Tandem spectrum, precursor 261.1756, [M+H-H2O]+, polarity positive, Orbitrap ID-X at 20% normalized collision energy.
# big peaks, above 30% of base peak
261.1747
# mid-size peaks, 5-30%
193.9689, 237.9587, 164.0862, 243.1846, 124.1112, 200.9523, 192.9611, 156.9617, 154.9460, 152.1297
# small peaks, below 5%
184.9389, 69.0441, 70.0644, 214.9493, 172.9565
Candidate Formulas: C16H23FN2O (-2.0 ppm), C19H22N2 (+2.1 ppm), C9H20F2N8 (+3.6 ppm), C18H27Cl (-4.5 ppm), C11H26N4O2S (+4.5 ppm)
Formula: C16H23FN2O
Smiles: OC(CN1CCN(Cc2ccccc2F)CC1)C1CC1
